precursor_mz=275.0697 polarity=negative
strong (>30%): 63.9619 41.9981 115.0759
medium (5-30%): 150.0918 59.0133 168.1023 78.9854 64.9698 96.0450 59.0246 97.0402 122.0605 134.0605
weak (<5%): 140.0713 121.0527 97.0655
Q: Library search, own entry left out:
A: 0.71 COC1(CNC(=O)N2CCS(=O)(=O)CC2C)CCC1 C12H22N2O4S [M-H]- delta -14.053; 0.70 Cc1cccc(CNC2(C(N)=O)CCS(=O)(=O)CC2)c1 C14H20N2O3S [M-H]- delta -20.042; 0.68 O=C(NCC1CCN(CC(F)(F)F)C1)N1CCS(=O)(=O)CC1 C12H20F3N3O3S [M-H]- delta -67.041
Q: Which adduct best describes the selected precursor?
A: [M-H]-
Q: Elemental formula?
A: C10H16N2O5S
Q: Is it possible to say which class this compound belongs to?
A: Organoheterocyclic compounds / Biotin and derivatives
Q: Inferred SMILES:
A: O=C(O)CCCCC1C2NC(=O)NC2CS1(=O)=O
Q: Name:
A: Biotin sulfone
Q: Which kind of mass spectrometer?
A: Orbitrap ID-X
Q: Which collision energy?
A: NCE 60%
